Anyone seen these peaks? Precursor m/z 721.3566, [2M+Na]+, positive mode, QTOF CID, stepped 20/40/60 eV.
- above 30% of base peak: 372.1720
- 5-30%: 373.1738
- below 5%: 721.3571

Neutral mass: 349.1824
State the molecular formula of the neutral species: C18H27N3O2S
Give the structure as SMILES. CN1CCN(C(=O)C2(NC(=O)CCc3ccsc3)CCCC2)CC1
